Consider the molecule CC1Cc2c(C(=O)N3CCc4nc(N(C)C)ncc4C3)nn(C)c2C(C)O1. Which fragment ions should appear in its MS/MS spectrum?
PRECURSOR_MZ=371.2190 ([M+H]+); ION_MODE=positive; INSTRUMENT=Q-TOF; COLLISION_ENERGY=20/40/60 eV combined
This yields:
abundant (above 30% of base peak) at m/z 149.072	162.104	193.098	371.219.
less abundant (5-30%) at m/z 135.092	147.080	150.103.
low abundance (below 5%) at m/z 92.050	119.061	146.073.
Collision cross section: 200.6
